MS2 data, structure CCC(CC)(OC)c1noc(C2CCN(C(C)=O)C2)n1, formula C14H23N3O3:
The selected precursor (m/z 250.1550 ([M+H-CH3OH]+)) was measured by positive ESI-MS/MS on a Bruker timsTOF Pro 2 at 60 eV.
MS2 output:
(68.0491,12) [C4H6N+],(70.0655,70) [C4H8N+],(82.0535,4) [C4H6N2+],(82.0662,3) [C5H8N+],(98.0607,100) [C5H8NO+],(108.0667,3) [C6H8N2+],(163.0879,7) [C9H11N2O+]
CCS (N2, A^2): 162.2
